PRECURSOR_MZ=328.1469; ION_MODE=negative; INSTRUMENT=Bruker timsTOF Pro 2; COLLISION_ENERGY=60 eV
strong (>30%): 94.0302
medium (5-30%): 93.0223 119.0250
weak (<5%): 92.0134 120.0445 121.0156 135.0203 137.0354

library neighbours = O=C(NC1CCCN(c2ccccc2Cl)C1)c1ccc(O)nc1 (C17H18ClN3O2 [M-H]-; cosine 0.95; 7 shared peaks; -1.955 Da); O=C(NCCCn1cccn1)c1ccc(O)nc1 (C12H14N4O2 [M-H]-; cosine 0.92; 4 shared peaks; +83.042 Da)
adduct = [M-H]-
formula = C18H20FN3O2
smiles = Cc1cc(F)ccc1N1CCCC(NC(=O)c2ccc(O)nc2)C1
name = N-[1-(4-fluoro-2-methylphenyl)piperidin-3-yl]-6-hydroxypyridine-3-carboxamide
